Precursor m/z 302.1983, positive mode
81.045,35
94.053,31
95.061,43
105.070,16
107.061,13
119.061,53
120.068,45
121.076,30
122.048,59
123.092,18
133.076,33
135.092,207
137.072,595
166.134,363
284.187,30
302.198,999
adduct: [M+H]+
candidate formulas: C8H25ClFN9 (+1.6 ppm), C16H23N5O (+2.5 ppm), C14H28N3O2P (-3.0 ppm), C15H27NO5 (+7.0 ppm); 10 CHNOPSFCl formulas within 10 ppm
formula: C16H23N5O
groups: amide; imidazole; pyrazole
smiles: c1c(C(=O)N(C)CC2CCc3nccn3C2)n[nH]c1C(C)C
instrument: Bruker timsTOF Pro 2
collision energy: 20/40/60 eV combined
ccs: 175.7
